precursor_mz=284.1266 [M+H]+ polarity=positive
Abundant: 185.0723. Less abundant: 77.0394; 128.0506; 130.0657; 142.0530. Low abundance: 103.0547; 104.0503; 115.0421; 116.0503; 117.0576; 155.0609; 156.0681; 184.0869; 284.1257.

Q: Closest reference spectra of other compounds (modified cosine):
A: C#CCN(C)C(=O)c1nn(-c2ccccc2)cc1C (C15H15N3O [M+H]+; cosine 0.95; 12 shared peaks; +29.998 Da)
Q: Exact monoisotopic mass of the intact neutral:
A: 283.1182
Q: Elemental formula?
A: C13H13N7O
Q: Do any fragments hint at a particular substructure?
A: 77.0394 = phenyl
Q: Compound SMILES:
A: Cc1cn(-c2ccccc2)nc1C(=O)NCc1nnn[nH]1
Q: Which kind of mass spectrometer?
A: Bruker timsTOF Pro 2
Q: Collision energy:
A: 20/40/60 eV combined
